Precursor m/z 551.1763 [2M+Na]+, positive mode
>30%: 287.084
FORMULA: C13H16N2O2S
RDBE: 7
INSTRUMENT: Bruker timsTOF Pro 2
COLLISION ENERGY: 20 eV
CCS: 223.1
